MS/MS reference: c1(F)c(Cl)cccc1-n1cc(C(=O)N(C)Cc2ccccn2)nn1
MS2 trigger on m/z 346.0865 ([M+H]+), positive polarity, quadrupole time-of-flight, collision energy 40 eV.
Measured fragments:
high, over 30%	92.050 [C6H6N+], 94.066 [C6H8N+], 121.076 [C7H9N2+], 133.077, 156.002, 195.996, 198.012
mid, 5 to 30%	106.066 [C7H8N+], 117.058, 123.092 [C7H11N2+], 135.048, 148.057, 149.066, 168.002
CCS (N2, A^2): 180.3
